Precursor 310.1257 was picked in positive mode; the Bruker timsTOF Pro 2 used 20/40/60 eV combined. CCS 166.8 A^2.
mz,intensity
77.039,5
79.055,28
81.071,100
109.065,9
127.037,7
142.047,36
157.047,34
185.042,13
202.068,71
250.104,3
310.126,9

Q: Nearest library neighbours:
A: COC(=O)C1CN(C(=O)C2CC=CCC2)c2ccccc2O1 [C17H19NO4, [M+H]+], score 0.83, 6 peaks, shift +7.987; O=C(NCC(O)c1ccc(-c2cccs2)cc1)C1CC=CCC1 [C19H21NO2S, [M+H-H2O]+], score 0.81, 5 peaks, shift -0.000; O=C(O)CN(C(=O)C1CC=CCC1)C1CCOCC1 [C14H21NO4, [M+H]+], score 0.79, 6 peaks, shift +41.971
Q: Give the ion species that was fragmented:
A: [M+H]+
Q: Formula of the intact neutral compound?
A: C16H17F2NO3
Q: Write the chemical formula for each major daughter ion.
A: 202.068 C9H10F2NO2+, 185.042 C9H7F2O2+, 157.047 C8H7F2O+, 142.047 C7H6F2N+, 81.071 C6H9+
Q: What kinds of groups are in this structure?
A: ester, amide, methoxy, benzene ring, aryl fluoride
Q: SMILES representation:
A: COC(=O)C(NC(=O)C1CC=CCC1)c1cc(F)ccc1F
